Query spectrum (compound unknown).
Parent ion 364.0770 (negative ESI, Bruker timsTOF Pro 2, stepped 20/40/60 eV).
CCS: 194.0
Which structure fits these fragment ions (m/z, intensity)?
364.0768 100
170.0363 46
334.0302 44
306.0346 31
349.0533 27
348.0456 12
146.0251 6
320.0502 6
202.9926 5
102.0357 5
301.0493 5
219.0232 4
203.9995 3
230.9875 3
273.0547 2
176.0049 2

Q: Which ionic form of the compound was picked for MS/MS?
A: [M-H]-
Q: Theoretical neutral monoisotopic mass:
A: 365.0834
Q: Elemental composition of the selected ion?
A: C19H14N3O3S-
Q: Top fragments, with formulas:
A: 349.0533 C18H11N3O3S-, 348.0456 C18H10N3O3S-, 334.0302 C17H8N3O3S-, 320.0502 C17H10N3O2S-, 306.0346 C16H8N3O2S-
Q: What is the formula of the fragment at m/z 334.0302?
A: C17H8N3O3S-
Q: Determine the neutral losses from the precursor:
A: CH3 (a methyl radical) to 349.0533
Q: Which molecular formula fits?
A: C19H15N3O3S
Q: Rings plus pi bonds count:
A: 14
Q: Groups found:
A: amide; methoxy; nitrile; benzene ring; thiazole
Q: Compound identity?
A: 4-cyano-N-[4-(3,4-dimethoxyphenyl)-1,3-thiazol-2-yl]benzamide
Q: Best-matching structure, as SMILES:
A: COc1ccc(-c2csc(NC(=O)c3ccc(C#N)cc3)n2)cc1OC
